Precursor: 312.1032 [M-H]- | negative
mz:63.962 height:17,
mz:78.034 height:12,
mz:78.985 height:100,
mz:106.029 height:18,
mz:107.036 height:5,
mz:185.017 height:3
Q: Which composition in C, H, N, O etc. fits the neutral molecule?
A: C13H19N3O4S
Q: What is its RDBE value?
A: 6
Q: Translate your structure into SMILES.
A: CS(=O)(=O)Nc1ccc(OCCNC(=O)N2CCC2)cc1
Q: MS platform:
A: Bruker timsTOF Pro 2
Q: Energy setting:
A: 60 eV
Q: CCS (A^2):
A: 180.3
